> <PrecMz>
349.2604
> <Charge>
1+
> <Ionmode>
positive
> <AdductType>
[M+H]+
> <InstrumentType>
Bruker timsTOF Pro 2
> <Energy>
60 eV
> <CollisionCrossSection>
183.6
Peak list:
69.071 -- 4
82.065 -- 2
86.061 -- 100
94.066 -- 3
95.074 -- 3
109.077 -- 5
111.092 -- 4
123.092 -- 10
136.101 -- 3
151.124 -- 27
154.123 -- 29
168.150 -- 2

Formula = C19H32N4O2
Smiles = Cc1nn(C)c(C)c1CC(C)NC(=O)C1COCCN1C1CCCC1
